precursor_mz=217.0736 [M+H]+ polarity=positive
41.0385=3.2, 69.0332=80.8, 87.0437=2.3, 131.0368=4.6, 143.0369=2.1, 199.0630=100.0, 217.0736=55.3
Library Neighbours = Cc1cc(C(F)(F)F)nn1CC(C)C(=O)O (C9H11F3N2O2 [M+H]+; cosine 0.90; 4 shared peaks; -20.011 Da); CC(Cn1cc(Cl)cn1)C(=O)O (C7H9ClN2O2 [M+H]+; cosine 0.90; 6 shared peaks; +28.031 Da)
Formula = C9H13ClN2O2
Neutral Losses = H2O (water) to 199.0630
Smiles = Cc1nn(CC(C)C(=O)O)c(C)c1Cl
Instrument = Orbitrap ID-X
Collision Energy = NCE 20%
